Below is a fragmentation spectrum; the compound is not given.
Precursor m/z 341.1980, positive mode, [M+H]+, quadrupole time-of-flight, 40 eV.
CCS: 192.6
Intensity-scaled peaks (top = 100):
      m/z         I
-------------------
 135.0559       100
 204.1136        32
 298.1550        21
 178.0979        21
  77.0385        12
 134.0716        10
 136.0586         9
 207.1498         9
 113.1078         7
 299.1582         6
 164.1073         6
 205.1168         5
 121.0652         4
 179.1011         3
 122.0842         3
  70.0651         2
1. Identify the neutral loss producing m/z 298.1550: C2H5N
2. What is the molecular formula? C19H24N4O2
3. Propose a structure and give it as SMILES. c1ccccc1OCCN1CCN(C(=O)c2cc(C3CC3)[nH]n2)CC1
